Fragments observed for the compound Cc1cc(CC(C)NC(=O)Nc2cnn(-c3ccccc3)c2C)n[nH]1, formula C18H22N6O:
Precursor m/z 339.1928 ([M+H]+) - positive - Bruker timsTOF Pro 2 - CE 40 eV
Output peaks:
81.0442; 3
95.0605; 19
97.0761; 2
118.0654; 5
123.0919; 100
130.0652; 9
140.1186; 5
157.0765; 32
166.0980; 6
172.0862; 3
174.1028; 26
200.0821; 11
